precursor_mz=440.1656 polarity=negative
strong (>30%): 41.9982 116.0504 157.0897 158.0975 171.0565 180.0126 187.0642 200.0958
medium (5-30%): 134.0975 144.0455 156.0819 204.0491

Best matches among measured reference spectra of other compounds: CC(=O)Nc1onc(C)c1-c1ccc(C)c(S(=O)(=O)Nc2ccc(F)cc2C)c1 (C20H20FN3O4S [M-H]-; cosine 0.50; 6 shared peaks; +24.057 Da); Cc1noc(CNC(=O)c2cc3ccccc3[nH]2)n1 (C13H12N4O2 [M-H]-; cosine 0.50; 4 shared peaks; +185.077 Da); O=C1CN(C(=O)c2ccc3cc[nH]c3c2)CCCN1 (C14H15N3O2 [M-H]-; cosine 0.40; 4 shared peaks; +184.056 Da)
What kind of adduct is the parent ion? [M-H]-
Anyone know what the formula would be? C23H27N3O4S
Assigned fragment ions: 180.0126 C8H6NO2S-, 158.0975 C11H12N-, 157.0897 C11H11N-, 116.0504 C8H6N-, 41.9982 CNO-
Assigned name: N-(3-ETHYL-4-{4-METHYL-3-[(2,4,6-TRIMETHYLPHENYL)SULFAMOYL]PHENYL}-1,2-OXAZOL-5-YL)ACETAMIDE
Deduced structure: CCc1noc(NC(C)=O)c1-c1ccc(C)c(S(=O)(=O)Nc2c(C)cc(C)cc2C)c1
Which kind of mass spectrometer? Orbitrap ID-X
Collision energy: 60% (normalized)
